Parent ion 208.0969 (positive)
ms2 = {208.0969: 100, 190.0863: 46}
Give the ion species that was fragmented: [M+H]+
What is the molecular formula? C11H13NO3
Name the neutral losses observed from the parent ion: H2O (water) to 190.0863
Top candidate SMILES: O=C(O)c1cc2c([nH]c1=O)CCCCC2
Instrument: Orbitrap ID-X
Which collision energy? NCE 20
